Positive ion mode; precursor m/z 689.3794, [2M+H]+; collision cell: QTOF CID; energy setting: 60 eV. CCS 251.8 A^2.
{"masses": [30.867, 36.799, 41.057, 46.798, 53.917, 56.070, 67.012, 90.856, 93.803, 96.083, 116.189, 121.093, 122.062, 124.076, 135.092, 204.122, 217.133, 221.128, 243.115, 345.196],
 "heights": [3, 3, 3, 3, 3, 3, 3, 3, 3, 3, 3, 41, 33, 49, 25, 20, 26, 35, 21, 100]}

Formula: C18H24N4O3
Groups: alcohol; methoxy; tertiary amine; pyridine; piperidine
Smiles: COc1cncc(CN2CCCC(O)(Cc3nc(C4CC4)no3)C2)c1
Name: 3-[(3-cyclopropyl-1,2,4-oxadiazol-5-yl)methyl]-1-[(5-methoxypyridin-3-yl)methyl]piperidin-3-ol
